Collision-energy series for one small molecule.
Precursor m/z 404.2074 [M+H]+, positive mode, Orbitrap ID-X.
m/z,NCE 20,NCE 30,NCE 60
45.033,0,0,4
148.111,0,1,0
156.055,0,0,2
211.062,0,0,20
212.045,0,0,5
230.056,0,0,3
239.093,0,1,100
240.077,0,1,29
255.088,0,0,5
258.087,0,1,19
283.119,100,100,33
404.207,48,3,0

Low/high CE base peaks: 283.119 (C15H15N4O2+) / 239.093 (C13H11N4O+).
Identify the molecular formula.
C23H25N5O2
Molecular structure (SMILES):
CCn1c(=O)c2cc(C(=O)NCCN(CC)c3ccccc3)nn2c2ccccc21
Which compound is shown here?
5-ETHYL-N-{2-[ETHYL(PHENYL)AMINO]ETHYL}-4-OXO-4H,5H-PYRAZOLO[1,5-A]QUINOXALINE-2-CARBOXAMIDE
